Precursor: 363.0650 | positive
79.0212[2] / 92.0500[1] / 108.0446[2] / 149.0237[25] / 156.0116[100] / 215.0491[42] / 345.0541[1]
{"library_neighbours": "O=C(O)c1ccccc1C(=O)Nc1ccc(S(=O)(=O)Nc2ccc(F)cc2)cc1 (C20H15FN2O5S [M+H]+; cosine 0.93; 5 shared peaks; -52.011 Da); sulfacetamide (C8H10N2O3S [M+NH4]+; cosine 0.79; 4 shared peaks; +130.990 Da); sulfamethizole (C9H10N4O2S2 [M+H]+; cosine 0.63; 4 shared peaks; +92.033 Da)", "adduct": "[M+H]+", "candidate_formulas": "C16H14N2O6S (+1.3 ppm), C17H16ClN2O3P (-2.7 ppm), C10H12F5N4O3P (+2.8 ppm); 77 CHNOPSFCl formulas within 5 ppm", "formula": "C16H14N2O6S", "fragments": "156.0116 C6H6NO2S+, 149.0237 C8H5O3+", "class": "Benzene and substituted derivatives / Anilides", "smiles": "CC(=O)NS(=O)(=O)c1ccc(NC(=O)c2ccccc2C(=O)O)cc1", "name": "Phthalylsulfacetamide", "instrument": "Orbitrap ID-X", "collision_energy": "NCE 15%"}
